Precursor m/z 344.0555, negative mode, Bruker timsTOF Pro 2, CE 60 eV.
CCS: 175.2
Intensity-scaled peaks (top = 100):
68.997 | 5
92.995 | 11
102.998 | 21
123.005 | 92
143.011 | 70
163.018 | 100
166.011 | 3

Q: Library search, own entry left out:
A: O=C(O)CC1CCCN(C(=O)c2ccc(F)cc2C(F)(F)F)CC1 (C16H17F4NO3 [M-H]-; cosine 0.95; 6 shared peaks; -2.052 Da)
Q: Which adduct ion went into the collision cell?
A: [M-H]-
Q: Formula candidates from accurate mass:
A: C13H14ClF2N5S (+0.4 ppm), C15H11F4NO4 (+1.0 ppm), C16H7F4N5 (-2.8 ppm); 100 CHNOPSFCl formulas within 10 ppm
Q: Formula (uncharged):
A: C15H11F4NO4
Q: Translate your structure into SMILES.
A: c1(F)ccc(C(=O)NCc2ccc(C(=O)OC)o2)c(C(F)(F)F)c1
